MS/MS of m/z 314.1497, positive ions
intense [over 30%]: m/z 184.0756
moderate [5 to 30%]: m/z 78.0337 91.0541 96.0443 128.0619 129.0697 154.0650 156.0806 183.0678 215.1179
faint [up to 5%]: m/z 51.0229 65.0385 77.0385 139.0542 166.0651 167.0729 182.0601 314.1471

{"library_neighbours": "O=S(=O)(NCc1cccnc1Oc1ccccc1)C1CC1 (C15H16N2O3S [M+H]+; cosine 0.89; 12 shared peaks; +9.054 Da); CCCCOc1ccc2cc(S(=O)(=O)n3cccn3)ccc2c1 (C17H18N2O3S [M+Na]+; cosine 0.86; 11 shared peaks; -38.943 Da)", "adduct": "[M+H]+", "neutral_mass": "313.1426", "candidate_formulas": "C17H19N3O3 (-0.7 ppm), C8H21FN7O3P (-1.1 ppm), C12H28ClN3S2 (+3.5 ppm), C10H16FN9O2 (+4.2 ppm); 18 CHNOPSFCl formulas within 5 ppm", "formula": "C17H19N3O3", "diagnostic_ions": "77.0385 = phenyl", "smiles": "CC(=O)NCC(=O)N(C)Cc1cccnc1Oc1ccccc1", "name": "2-ACETAMIDO-N-METHYL-N-[(2-PHENOXYPYRIDIN-3-YL)METHYL]ACETAMIDE", "instrument": "Orbitrap ID-X, MSn scans merged into one pseudo-MS2", "collision_energy": "stepped or merged NCE 15/20/40/60"}
